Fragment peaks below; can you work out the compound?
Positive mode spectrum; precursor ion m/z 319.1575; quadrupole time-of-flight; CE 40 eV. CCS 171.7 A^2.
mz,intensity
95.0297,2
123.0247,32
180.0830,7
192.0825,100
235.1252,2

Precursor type [M+H]+; M(neutral) = 319.1575 - 1.0073 = 318.1502 Da.
Of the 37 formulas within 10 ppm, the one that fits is C16H19FN4O2 (+3.2 ppm, RDBE 9).
Product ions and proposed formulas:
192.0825 C11H11FNO+, loss of C5H9N3O
180.0830 C10H11FNO+, loss of C6H9N3O
123.0247 C7H4FO+, loss of C9H16N4O
Fragments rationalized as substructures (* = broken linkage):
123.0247 *C(=O)c1ccc(F)cc1
Hence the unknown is Cc1nnc(CN2CCCN(C(=O)c3ccc(F)cc3)CC2)o1, corresponding to C16H19FN4O2.
